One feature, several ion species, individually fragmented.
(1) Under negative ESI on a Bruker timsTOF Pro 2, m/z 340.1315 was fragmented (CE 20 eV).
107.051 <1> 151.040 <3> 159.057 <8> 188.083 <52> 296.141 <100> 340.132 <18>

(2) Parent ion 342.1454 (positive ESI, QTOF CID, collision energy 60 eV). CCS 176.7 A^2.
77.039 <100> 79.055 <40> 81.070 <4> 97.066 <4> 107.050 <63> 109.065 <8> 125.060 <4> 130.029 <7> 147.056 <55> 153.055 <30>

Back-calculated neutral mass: 341.1388 from 340.1315 as [M-H]-, 341.1381 from 342.1454 as [M+H]+.
Based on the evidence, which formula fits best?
C18H19N3O4
Assign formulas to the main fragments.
from the [M-H]- precursor, 296.141 C17H18N3O2-; 188.083 C10H10N3O-; 159.057 C9H7N2O-; 151.040 C8H7O3-
Annotated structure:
Cc1cc(C(C)N(C)Cc2nc3ccccc3c(=O)[nH]2)oc1C(=O)O
